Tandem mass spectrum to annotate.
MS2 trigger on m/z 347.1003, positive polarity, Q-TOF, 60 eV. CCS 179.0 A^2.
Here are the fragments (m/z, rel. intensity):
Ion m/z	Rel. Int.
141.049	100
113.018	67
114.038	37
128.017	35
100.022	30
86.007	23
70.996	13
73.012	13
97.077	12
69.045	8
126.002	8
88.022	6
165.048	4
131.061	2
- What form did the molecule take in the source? [M+H]+
- Assigned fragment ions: 165.048 C8H9N2S+, 141.049 C6H9N2S+, 126.002 C5H4NOS+, 113.018 C4H5N2S+, 100.022 C4H6NS+, 86.007 C3H4NS+
- Single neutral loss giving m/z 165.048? C8H10N2OS
- What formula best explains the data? C16H18N4OS2
- Calc. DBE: 10
- Moieties: amide, nitrile, thioether, pyridine, thiazole
- Chemical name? N-(4-{[(3-cyano-4,6-dimethylpyridin-2-yl)sulfanyl]methyl}-1,3-thiazol-2-yl)-N-ethylacetamide
- Inferred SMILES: CCN(C(C)=O)c1nc(CSc2nc(C)cc(C)c2C#N)cs1
